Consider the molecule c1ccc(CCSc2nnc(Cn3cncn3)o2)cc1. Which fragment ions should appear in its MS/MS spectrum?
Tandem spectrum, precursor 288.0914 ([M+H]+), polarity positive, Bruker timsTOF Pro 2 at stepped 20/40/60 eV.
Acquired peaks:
| m/z | rel. int. | ion |
|---|---|---|
| 77.0388 | 12 | C6H5+ |
| 79.0544 | 11 | C6H7+ |
| 91.0545 | 2 | C7H7+ |
| 103.0545 | 10 | C8H7+ |
| 105.0702 | 100 | C8H9+ |
| 219.0593 | 5 | C11H11N2OS+ |
| 288.0918 | 9 | C13H14N5OS+ |
